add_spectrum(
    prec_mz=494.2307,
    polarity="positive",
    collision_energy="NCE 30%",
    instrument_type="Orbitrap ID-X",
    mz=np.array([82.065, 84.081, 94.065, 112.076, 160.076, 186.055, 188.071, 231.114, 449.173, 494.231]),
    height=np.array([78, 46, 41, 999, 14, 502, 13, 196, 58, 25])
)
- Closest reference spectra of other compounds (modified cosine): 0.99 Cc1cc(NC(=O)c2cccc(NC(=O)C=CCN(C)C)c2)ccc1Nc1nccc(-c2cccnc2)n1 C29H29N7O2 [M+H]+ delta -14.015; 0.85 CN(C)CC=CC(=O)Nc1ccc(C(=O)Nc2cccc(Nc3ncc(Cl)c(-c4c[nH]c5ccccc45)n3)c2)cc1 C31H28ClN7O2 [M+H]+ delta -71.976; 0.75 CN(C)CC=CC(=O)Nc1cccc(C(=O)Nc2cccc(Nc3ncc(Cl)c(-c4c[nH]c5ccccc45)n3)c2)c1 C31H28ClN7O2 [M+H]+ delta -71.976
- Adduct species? [M+H]+
- Candidate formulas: C17H38ClFN5O6P (+0.4 ppm), C28H27N7O2 (+1.6 ppm), C22H37F2N3O3S2 (-2.1 ppm), C17H41ClN5O5PS (-4.1 ppm), C19H32F5N3O6 (+4.7 ppm); 107 CHNOPSFCl formulas within 5 ppm
- What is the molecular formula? C28H27N7O2
- Assign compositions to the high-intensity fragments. 449.173 C26H21N6O2+; 231.114 C13H15N2O2+; 186.055 C11H8NO2+; 112.076 C6H10NO+; 82.065 C5H8N+
- What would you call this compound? JNK-IN-7
- Tentative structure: CN(C)CC=CC(=O)Nc1cccc(C(=O)Nc2ccc(Nc3nccc(-c4cccnc4)n3)cc2)c1
